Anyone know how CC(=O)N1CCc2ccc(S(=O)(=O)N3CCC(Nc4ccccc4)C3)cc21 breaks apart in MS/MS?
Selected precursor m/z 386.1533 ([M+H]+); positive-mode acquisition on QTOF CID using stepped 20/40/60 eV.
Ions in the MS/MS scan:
91.0551 4 C7H7+
94.0656 4 C6H8N+
117.0582 5 C8H7N+
118.0658 41 C8H8N+
120.0811 4 C8H10N+
130.0660 4 C9H8N+
134.0860 4
160.0766 44 C10H10NO+
162.1156 5 C10H14N2+
224.0386 8 C10H10NO3S+
293.0965 15 C14H17N2O3S+
344.1437 4 C18H22N3O2S+
386.1539 100 C20H24N3O3S+
Ion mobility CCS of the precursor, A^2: 185.2
